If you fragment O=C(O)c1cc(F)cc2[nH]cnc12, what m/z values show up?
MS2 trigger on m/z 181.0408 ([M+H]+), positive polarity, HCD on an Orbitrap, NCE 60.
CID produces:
- >30%: 108.0240 135.0349 [C7H4FN2+]
- 5-30%: 81.0132 98.0397 105.0444 125.0506 126.0346 153.0455 [C7H6FN2O+] 181.0406 [C8H6FN2O2+]
- <5%: 57.0133 133.0393 [C7H5N2O+]
